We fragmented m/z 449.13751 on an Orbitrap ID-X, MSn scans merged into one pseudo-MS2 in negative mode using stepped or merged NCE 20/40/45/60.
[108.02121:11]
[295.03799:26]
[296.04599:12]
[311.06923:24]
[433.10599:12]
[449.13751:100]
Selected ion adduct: [M-H]-. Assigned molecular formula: C24H23ClN4O3. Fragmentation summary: 433.10599 C23H18ClN4O3-, 311.06923 C16H12ClN4O-, 295.03799 C15H8ClN4O-. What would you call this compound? HhAntag. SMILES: COc1cc(OC)cc(C(=O)Nc2ccc(Cl)c(-c3nc4ccc(N(C)C)cc4[nH]3)c2)c1.
